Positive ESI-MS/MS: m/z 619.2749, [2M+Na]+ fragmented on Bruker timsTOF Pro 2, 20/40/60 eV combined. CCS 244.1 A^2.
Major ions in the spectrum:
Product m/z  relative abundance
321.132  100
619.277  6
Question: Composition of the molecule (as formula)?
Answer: C16H18N4O2
Question: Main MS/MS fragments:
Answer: 321.132 C16H18N4NaO2+
